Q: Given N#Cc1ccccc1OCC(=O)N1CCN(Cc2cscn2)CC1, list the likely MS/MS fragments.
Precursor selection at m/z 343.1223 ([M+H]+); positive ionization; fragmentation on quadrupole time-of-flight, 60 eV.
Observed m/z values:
LARGE (over 30%): 70.9950, 98.0062 [C4H4NS+]. MEDIUM (5 to 30%): 84.0680 [C4H8N2+], 117.0451, 145.0402 [C8H5N2O+]. SMALL (up to 5%): 83.0601 [C4H7N2+], 85.0520, 97.0758 [C5H9N2+], 100.0017, 102.0346 [C7H4N+], 113.0300, 127.0327 [C5H7N2S+], 132.0446 [C8H6NO+], 145.0762 [C9H9N2+].
